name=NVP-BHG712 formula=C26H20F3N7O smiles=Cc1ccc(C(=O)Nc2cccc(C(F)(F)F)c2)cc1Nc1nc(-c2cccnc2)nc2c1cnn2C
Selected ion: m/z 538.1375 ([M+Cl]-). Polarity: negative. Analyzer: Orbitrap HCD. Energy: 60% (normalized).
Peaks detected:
• 160.0378 → 100
• 341.1156 → 44 C19H13N6O-
• 225.0894 → 22 C11H9N6-
• 155.0614 → 11
• 315.1360 → 10 C18H15N6-
• 502.1631 → 9 C26H19F3N7O-
• 156.0114 → 9
• 274.1104 → 8
